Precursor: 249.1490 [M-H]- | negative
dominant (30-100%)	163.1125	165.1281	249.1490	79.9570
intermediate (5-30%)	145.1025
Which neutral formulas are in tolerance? C13H24F2S (-1.6 ppm), C9H23N4O2P (+1.7 ppm), C15H22O3 (-2.5 ppm), C8H19FN6O2 (+3.7 ppm); 5 CHNOPSFCl formulas within 5 ppm. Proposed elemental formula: C15H22O3. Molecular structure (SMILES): CC(=CC1CCC(C)C2C1=C(C)CC2O)C(=O)O. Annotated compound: Hydroxyvalerenic Acid. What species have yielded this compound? Valeriana officinalis. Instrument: Orbitrap ID-X. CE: NCE 45%.
